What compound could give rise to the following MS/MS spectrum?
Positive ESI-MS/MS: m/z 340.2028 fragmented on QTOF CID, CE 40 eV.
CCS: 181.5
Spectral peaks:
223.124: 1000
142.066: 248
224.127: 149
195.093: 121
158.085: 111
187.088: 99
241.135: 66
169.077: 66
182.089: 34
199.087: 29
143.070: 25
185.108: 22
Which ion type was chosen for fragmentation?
[M+H]+
Theoretical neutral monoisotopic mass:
339.1947
Identify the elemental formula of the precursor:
C20H26N3O2+
What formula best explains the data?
C20H25N3O2
Note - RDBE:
10
Which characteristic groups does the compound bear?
amide; alcohol; aniline nitrogen; benzene ring; pyridine; piperidine
Assigned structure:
O=C(NC1CCN(c2nc3ccccc3cc2CO)CC1)C1CCC1
Which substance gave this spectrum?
N-{1-[3-(hydroxymethyl)quinolin-2-yl]piperidin-4-yl}cyclobutanecarboxamide
